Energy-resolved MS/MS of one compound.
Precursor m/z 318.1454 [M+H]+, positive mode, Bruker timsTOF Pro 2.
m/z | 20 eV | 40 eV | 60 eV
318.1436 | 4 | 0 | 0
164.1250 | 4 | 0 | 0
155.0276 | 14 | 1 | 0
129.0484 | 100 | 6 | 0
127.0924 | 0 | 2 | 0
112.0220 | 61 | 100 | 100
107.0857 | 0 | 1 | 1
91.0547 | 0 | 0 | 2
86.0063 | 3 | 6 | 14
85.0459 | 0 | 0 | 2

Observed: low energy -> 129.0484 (C5H9N2S+) base peak; high energy -> 112.0220 (C5H6NS+) base peak.
fragments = 155.0276 C6H7N2OS+, 129.0484 C5H9N2S+, 112.0220 C5H6NS+, 86.0063 C3H4NS+
formula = C14H21F2N3OS
smiles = CC(NC(=O)NC(C)C1CCC(F)(F)CC1)c1nccs1
